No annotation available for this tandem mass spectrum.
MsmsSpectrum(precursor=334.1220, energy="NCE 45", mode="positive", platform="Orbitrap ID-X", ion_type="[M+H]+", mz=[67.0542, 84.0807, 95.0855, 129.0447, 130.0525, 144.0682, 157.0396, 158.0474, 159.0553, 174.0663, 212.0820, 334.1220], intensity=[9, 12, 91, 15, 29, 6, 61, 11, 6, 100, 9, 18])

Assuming [M+H]+, what neutral mass results? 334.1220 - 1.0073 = 333.1147 Da.
Mass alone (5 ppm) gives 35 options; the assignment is C16H19N3O3S, error 0.0 ppm, RDBE 9.
Product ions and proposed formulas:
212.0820 C12H10N3O+, loss of C4H10O2S
174.0663 C9H8N3O+, loss of C7H12O2S
158.0474 C9H6N2O+, loss of C7H14NO2S
157.0396 C9H5N2O+, loss of C7H15NO2S
130.0525 C8H6N2+, loss of C8H14NO3S
129.0447 C8H5N2+, loss of C8H15NO3S
95.0855 C7H11+, loss of C9H9N3O3S
84.0807 C5H10N+, loss of C11H10N2O3S
67.0542 C5H7+, loss of C11H13N3O3S
Product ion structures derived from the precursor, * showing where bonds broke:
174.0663 *NC(=O)c1ccnc2ccncc12
158.0474 *C(=O)c1ccnc2ccncc12
157.0396 *C(=O)c1ccnc2ccncc12
130.0525 *c1ccnc2ccncc12
The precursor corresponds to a C16H19N3O3S species with structure CC1(C)CC(NC(=O)c2ccnc3ccncc23)CCS1(=O)=O.
